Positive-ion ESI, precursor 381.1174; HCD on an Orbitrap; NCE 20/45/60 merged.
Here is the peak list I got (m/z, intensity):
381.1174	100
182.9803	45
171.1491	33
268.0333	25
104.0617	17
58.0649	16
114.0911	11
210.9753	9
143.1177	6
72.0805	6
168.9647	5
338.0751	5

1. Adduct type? [M+H]+
2. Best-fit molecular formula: C18H25BrN2O2
3. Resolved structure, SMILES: O=C(CCc1ccccc1Br)N1CCCN(C2CCOC2)CC1
